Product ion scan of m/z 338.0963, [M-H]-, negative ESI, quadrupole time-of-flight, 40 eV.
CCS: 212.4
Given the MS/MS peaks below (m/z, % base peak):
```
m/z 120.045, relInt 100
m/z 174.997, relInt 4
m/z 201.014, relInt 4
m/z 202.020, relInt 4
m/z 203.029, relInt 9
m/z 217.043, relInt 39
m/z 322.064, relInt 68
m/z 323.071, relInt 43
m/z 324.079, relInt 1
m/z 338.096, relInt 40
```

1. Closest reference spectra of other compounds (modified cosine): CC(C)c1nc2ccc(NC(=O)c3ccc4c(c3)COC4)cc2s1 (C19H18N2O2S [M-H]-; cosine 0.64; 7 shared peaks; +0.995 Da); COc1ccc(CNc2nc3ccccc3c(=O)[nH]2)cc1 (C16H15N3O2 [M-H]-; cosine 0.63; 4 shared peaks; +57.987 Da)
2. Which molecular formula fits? C18H17N3O2S
3. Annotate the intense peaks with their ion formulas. 323.071 C17H13N3O2S-; 322.064 C17H12N3O2S-; 217.043 C11H9N2OS-; 203.029 C10H7N2OS-; 202.020 C10H6N2OS-; 201.014 C10H5N2OS-; 174.997 C8H3N2OS-; 120.045 C7H6NO-
4. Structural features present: amide; benzene ring; thiazole
5. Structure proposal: CC(C)c1nc2ccc(NC(=O)c3ccc(C(N)=O)cc3)cc2s1
